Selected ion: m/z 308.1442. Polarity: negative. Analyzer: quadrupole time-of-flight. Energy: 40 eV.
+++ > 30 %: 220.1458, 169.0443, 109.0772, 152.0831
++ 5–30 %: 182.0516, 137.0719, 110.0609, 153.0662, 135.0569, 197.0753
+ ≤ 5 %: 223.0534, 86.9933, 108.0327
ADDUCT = [M-H]-
FORMULA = C15H23N3O2S
SMILES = CCCc1cc(O)nc(SC(C)C(=O)NC2CCCC2)n1
